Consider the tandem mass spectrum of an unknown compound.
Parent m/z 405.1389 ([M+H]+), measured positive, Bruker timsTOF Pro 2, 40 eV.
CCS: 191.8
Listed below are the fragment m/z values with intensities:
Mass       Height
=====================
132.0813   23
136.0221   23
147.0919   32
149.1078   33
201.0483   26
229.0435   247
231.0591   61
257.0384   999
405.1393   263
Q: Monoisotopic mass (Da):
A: 404.1307
Q: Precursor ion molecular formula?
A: C22H21N4O2S+
Q: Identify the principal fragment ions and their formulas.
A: 231.0591 C12H11N2OS+; 229.0435 C12H9N2OS+; 149.1078 C9H13N2+
Q: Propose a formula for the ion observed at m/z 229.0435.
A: C12H9N2OS+
Q: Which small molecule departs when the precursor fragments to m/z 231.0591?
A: C10H10N2O
Q: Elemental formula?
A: C22H20N4O2S
Q: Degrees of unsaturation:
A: 15
Q: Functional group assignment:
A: amide, pyridine, pyrrolidine, furan, thiophene, pyrimidine
Q: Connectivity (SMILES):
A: Cc1nc(-c2ccco2)nc2sc(C(=O)N3CCCC3c3cccnc3)c(C)c12
